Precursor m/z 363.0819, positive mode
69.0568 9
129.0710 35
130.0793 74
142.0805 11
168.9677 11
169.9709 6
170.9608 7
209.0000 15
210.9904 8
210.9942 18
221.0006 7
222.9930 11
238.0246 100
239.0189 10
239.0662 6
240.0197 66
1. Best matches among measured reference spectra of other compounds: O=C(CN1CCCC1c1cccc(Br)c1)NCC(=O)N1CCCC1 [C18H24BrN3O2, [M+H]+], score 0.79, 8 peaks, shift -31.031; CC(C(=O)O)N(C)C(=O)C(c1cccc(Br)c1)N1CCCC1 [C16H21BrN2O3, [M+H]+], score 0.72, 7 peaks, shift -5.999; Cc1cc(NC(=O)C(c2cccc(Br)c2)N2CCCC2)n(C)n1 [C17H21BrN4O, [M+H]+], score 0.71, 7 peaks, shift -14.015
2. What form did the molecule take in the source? [M+H]+
3. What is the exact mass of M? 362.0742
4. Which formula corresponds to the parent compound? C16H19BrN4O
5. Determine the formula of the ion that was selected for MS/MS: C16H20BrN4O+
6. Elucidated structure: Brc1cccc(C2CCCN2Cc2nnc3n2CCOC3)c1
7. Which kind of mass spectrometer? Bruker timsTOF Pro 2
8. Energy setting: 40 eV
9. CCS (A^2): 249.8
